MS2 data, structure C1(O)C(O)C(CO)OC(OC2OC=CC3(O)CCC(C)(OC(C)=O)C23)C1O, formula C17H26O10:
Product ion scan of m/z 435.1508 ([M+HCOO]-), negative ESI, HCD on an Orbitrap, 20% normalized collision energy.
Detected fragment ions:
- over 30%: 44.9977 [CHO2-]
- 5 to 30%: 59.0133 [C2H3O2-], 179.0552 [C6H11O6-], 435.1502
- up to 5%: 89.0238 [C3H5O3-], 123.0448 [C7H7O2-], 149.0601 [C9H9O2-], 389.1444 [C17H25O10-]
